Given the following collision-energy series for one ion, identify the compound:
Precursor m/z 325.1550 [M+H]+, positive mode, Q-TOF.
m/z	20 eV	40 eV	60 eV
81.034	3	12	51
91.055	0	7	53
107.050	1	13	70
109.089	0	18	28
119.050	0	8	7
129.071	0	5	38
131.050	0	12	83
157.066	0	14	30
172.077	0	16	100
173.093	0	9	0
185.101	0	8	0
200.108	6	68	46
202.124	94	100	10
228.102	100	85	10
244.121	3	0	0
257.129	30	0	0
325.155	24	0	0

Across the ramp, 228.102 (C14H14NO2+) is the base peak at the low end and 172.077 (C11H10NO+) at the high end.
{"fragments": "257.129 C15H17N2O2+, 228.102 C14H14NO2+, 202.124 C13H16NO+, 200.108 C13H14NO+, 172.077 C11H10NO+, 157.066 C11H9O+, 131.050 C9H7O+, 129.071 C10H9+", "formula": "C19H20N2O3", "smiles": "O=C(NCc1ccco1)N1CCCC2(C=Cc3ccccc3O2)C1"}
